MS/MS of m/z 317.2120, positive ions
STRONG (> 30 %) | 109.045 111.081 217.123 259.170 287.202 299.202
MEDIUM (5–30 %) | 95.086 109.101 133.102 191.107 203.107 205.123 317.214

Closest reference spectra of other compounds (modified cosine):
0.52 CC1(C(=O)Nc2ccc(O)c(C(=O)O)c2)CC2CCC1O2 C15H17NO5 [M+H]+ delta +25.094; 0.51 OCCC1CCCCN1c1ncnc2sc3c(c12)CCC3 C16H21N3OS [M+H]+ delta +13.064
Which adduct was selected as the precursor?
[M+H-H2O]+
MolecularFormula:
C20H30O4
What's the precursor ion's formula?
C20H29O3+
What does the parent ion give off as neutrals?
H2O (water) to 299.202, CH2O (formaldehyde) to 287.202
What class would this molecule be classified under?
Prenol lipids
Output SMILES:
CC1=C(CCC2=CCOC2=O)C2(C)CCC(O)C(C)(CO)C2CC1
State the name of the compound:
Deoxyandrographolide
Genus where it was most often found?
Andrographis
MS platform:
Orbitrap ID-X
Collision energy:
NCE 20
